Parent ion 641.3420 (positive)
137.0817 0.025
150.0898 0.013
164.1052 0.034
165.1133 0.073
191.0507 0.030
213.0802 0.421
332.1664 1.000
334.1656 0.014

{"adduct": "[2M+Na]+", "formula": "C17H27NO2S", "groups": "amide; benzene ring", "smiles": "CCC(C)(C)NC(=O)C(C)S(=O)Cc1cc(C)ccc1C", "instrument": "Bruker timsTOF Pro 2", "collision_energy": "20/40/60 eV combined", "ccs": "261.0"}
